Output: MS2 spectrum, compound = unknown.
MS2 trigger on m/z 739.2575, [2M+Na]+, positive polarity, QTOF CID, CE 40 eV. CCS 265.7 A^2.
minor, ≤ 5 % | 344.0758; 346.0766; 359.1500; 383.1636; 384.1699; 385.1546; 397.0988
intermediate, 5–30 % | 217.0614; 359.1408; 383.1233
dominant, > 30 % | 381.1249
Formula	C19H22N2O3S
Smiles	c1(CNC(=O)N2CCC(c3ccccc3)C2)ccc(S(C)(=O)=O)cc1
